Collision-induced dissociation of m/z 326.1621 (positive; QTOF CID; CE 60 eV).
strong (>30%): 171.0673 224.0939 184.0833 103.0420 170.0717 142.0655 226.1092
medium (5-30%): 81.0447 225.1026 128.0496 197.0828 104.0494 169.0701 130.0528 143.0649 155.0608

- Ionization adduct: [M+H]+
- Best-fit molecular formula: C17H19N5O2
- Which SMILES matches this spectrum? CCOC(=O)C(C)N(C)c1cc(-c2ccccc2)nc2ncnn12
- What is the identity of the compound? ethyl 2-[methyl({5-phenyl-[1,2,4]triazolo[1,5-a]pyrimidin-7-yl})amino]propanoate
